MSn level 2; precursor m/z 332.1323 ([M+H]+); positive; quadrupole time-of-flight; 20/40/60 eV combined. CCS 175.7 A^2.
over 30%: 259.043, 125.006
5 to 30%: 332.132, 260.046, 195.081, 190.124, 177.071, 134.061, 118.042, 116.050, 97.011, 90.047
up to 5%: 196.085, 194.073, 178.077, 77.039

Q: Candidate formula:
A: C18H21NO3S
Q: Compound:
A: 2-[(benzenesulfonyl)methyl]-N-(2-methylpropyl)benzamide
Q: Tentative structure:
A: CC(C)CNC(=O)c1ccccc1CS(=O)(=O)c1ccccc1
